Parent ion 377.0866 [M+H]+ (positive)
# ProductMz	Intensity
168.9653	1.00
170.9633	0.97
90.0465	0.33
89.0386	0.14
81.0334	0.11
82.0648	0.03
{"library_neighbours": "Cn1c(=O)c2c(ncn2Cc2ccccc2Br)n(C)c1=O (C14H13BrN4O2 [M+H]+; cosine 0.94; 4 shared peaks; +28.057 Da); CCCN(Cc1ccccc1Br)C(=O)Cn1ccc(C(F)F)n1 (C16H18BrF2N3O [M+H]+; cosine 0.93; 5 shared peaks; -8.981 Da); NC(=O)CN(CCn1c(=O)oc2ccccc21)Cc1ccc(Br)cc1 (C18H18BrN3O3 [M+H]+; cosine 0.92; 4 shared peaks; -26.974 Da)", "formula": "C18H21BrN2O2", "smiles": "c1(CN2CCC(C(=O)NCc3ccco3)CC2)ccc(Br)cc1", "name": "1-[(4-bromophenyl)methyl]-N-[(furan-2-yl)methyl]piperidine-4-carboxamide", "instrument": "Bruker timsTOF Pro 2", "collision_energy": "60 eV", "ccs": "183.8"}
